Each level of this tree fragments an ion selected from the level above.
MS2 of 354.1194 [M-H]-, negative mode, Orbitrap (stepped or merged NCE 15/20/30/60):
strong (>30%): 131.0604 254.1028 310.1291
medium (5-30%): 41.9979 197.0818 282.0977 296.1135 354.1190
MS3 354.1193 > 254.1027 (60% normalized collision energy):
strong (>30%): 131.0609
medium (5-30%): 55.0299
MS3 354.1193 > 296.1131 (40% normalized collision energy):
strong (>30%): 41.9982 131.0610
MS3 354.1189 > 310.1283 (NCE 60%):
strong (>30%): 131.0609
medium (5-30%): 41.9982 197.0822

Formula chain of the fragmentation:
C17H16N5O4- -(C2H2O2)-> C15H14N5O2-
Q: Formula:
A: C17H17N5O4
Q: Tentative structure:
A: Cc1ccccc1N1CCn2c1nc1c2c(=O)n(CC(=O)O)c(=O)n1C
